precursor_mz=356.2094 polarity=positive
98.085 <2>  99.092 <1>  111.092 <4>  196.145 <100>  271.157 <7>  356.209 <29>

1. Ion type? [M+H]+
2. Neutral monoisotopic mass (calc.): 355.2008
3. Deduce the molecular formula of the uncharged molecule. C19H25N5O2
4. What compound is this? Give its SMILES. Cc1ccc(-c2noc(CN3CCN(CC(=O)NC4CC4)CC3)n2)cc1
5. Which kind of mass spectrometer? Bruker timsTOF Pro 2
6. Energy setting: 20 eV
7. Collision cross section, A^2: 196.3
